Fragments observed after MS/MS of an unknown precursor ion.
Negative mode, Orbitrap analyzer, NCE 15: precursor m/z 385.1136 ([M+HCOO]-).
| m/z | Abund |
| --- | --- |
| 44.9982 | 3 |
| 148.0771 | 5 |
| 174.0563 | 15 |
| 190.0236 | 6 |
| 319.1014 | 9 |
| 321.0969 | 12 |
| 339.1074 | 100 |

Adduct [M+HCOO]- -> M = 385.1136 - 44.9982 = 340.1154 Da
Accurate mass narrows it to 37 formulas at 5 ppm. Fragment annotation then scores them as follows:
C17H19ClF2N2O 0.0 ppm, 100%
C10H13FN10O3 -0.6 ppm, 100%
C15H15F3N4O2 +2.0 ppm, 100%
C13H12N10O2 +2.7 ppm, 100%
C13H20N6OS2 +4.1 ppm, 100%
No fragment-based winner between C15H15F3N4O2 and C13H12N10O2; C15H15F3N4O2 is assigned (+2.0 ppm, RDBE 9).
Fragment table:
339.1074 C15H14F3N4O2-, loss of formic acid from the adduct (CH2O2)
321.0969 C15H12F3N4O-, loss of CH4O3
319.1014 C15H13F2N4O2-, loss of CH3FO2
190.0236 C6H3F3N3O-, loss of C10H13NO3
174.0563 C10H8NO2-, loss of C6H8F3N3O2
Spectrum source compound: O=C(Nc1cnn(CC(F)(F)F)c1)NC1c2ccccc2CC1O, C15H15F3N4O2.
